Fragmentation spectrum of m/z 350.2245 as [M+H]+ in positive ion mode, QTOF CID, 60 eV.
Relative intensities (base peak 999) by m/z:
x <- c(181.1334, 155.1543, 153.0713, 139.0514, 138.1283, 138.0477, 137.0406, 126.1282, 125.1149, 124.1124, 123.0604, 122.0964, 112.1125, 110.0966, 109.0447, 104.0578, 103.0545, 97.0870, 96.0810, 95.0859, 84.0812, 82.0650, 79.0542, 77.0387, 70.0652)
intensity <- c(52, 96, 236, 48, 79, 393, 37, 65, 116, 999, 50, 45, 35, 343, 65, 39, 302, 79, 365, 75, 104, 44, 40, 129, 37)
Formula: C19H28FN3O2
Smiles: COc1ccc(F)cc1C(C)NC(=O)N1CCCC1C1CCCN1C
